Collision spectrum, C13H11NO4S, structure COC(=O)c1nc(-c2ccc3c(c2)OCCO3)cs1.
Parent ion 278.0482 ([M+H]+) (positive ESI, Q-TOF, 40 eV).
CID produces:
MAJOR [over 30%]: 146.006 [C8H4NS+], 160.052, 174.001 [C9H4NOS+], 218.028 [C11H8NO2S+] | MODERATE [5 to 30%]: 134.007, 160.022 [C9H6NS+], 162.001 [C8H4NOS+], 189.996 [C9H4NO2S+] | MINOR [up to 5%]: 104.026 [C7H4O+], 172.022 [C10H6NS+], 188.017 [C10H6NOS+], 246.023 [C12H8NO3S+]
Ion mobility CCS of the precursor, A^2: 158.4
